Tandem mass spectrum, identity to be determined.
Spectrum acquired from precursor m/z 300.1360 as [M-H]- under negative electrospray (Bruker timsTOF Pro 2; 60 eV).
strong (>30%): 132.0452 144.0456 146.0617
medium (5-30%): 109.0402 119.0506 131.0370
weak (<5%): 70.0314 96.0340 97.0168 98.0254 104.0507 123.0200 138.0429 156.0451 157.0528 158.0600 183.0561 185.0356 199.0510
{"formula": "C16H19N3O3", "smiles": "COc1cccc2c1CCN(C(=O)Nc1c(C)noc1C)C2"}
